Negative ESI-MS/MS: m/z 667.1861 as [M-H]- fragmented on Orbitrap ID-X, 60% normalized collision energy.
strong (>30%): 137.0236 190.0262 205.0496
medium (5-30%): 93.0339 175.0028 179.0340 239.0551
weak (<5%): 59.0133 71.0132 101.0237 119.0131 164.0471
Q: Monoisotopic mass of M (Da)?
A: 668.1952
Q: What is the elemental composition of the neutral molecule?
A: C30H36O17
Q: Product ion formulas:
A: 239.0551 C11H11O6-; 205.0496 C11H9O4-; 190.0262 C10H6O4-; 179.0340 C9H7O4-; 137.0236 C7H5O3-; 93.0339 C6H5O-; 71.0132 C3H3O2-
Q: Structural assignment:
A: O(C)c1cc(C=CC(=O)OC2C(O)C(CO)OC2(CO)OC2OC(COC(=O)c3ccc(O)cc3)C(O)C(O)C2O)cc(OC)c1O
Q: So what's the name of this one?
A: Tenuifoliside B
Q: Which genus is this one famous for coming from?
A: Polygala
